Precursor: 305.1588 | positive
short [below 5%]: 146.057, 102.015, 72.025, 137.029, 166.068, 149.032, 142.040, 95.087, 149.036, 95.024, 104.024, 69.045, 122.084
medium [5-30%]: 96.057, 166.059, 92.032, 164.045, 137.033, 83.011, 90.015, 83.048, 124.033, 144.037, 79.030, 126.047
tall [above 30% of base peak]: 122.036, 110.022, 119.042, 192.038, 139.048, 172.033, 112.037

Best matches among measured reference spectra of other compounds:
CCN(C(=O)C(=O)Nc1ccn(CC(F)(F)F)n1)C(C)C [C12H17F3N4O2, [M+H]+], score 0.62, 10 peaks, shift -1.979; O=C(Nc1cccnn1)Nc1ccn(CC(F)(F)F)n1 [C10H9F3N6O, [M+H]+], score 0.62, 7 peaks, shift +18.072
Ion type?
[M+H]+
Candidate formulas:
C13H19F3N4O (+1.4 ppm), C15H25FO3S (+2.2 ppm), C10H20F4N4O2 (-2.4 ppm), C16H18F2N4 (+5.2 ppm), C15H22F2O4 (+9.6 ppm); 23 CHNOPSFCl formulas within 10 ppm
MolecularFormula:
C13H19F3N4O
Determine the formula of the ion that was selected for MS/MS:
C13H20F3N4O+
What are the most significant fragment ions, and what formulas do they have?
192.038 C6H5F3N3O+, 172.033 C6H4F2N3O+, 166.059 C5H7F3N3+, 164.045 C5H5F3N3+, 122.036 C5H4N3O+
RDBE:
5
In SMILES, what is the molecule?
CC1(CNC(=O)Nc2cnn(CC(F)(F)F)c2)CCCC1
Instrument:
Bruker timsTOF Pro 2
Collision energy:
60 eV
Collision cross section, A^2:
169.8
